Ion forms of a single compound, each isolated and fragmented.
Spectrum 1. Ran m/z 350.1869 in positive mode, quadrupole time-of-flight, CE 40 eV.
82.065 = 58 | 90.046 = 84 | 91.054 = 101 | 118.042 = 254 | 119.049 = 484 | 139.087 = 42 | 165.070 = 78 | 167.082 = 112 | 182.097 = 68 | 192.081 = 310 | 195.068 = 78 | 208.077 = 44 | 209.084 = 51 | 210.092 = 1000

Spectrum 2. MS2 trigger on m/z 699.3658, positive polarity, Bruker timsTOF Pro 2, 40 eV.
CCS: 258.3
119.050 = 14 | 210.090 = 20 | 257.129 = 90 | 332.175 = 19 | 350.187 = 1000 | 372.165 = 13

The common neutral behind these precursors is 349.1796 from 350.1869 as [M+H]+, 349.1793 from 699.3658 as [2M+H]+.
So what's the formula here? C21H23N3O2. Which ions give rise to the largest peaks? from the [2M+H]+ precursor, 350.187 C21H24N3O2+, 257.129 C15H17N2O2+. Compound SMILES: O=C(Nc1ccccc1)c1cccc(CN2CCC3C(=O)NCC3C2)c1. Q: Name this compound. rac-3-{[(3aR,7aS)-1-oxo-octahydro-1H-pyrrolo[3,4-c]pyridin-5-yl]methyl}-N-phenylbenzamide.
